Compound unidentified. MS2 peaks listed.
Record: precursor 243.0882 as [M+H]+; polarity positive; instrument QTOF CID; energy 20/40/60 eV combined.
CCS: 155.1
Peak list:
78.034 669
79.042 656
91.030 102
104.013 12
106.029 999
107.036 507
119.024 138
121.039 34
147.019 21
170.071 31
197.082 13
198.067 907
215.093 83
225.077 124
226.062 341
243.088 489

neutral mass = 242.0804
precursor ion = C12H11N4O2+
fragments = 198.067 C11H8N3O+, 106.029 C6H4NO+, 78.034 C5H4N+
neutral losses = CH3NO (formamide (or NH3 + CO)) to 198.067
formula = C12H10N4O2
rdbe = 10
groups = amide, pyridine
smiles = NC(=O)c1cccc(NC(=O)c2ccncc2)n1
